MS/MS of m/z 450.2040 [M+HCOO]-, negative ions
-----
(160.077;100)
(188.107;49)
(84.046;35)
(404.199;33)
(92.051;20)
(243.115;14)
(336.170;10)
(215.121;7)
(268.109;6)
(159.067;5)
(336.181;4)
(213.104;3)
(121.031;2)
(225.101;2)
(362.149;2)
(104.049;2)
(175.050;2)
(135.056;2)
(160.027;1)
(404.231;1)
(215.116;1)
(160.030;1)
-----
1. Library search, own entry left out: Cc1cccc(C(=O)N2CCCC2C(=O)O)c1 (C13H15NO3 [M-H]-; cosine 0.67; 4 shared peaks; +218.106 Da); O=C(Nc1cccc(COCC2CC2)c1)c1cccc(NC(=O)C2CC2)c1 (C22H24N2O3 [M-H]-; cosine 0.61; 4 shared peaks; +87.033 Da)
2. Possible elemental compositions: C24H27N3O3 (+1.4 ppm), C18H28N7O2P (+3.9 ppm), C20H33ClFNO4 (-6.0 ppm); 81 CHNOPSFCl formulas within 10 ppm
3. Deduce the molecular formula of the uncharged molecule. C24H27N3O3
4. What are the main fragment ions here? 404.199 C24H26N3O3-; 188.107 C12H14NO-; 160.077 C10H10NO-; 92.051 C6H6N-; 84.046 C4H6NO-
5. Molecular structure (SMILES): O=C(NCc1cccc(C(=O)N2CCCCC2)c1)c1cccc(NC(=O)C2CC2)c1
6. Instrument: Bruker timsTOF Pro 2
7. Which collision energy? 60 eV
8. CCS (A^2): 207.8
